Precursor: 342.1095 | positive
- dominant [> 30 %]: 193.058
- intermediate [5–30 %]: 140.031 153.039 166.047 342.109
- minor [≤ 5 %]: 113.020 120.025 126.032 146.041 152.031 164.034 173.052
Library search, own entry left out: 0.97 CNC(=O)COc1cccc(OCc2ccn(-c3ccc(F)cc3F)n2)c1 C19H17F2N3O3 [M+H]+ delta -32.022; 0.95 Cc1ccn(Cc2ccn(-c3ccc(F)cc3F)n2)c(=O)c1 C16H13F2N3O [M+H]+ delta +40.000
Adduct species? [M+H]+
Anyone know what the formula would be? C15H17F2N3O2S
Which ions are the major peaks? 193.058 C10H7F2N2+
List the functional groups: sulfone, tertiary amine, benzene ring, pyrazole, aryl fluoride
Any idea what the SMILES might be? CC1CN(Cc2ccn(-c3ccc(F)cc3F)n2)CCS1(=O)=O
Which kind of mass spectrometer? Bruker timsTOF Pro 2
Collision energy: stepped 20/40/60 eV
